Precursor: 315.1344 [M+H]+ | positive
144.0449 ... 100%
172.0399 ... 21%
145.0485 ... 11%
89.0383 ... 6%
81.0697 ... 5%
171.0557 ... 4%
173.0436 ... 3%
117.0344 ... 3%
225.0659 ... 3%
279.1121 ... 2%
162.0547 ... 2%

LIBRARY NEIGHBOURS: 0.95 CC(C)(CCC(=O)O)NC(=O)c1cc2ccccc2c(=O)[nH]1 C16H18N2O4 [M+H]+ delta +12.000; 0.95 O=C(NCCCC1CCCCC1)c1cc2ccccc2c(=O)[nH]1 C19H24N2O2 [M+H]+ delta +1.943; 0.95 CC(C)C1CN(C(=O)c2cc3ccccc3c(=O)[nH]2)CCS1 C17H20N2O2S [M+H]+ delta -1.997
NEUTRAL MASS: 314.1267
CANDIDATE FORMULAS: C17H18N2O4 (+1.5 ppm), C15H20F2N2OS (+2.2 ppm), C12H24FO6P (-7.4 ppm), C10H23FN4O2S2 (+7.9 ppm); 47 CHNOPSFCl formulas within 10 ppm
FORMULA: C17H18N2O4
PRECURSOR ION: C17H19N2O4+
SMILES: O=C(NC1CCCC(C(=O)O)C1)c1cc2ccccc2c(=O)[nH]1
NAME: (1R,3S)-3-(1-oxo-1,2-dihydroisoquinoline-3-amido)cyclohexane-1-carboxylic acid
INSTRUMENT: Bruker timsTOF Pro 2
COLLISION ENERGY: 40 eV
CCS: 171.7
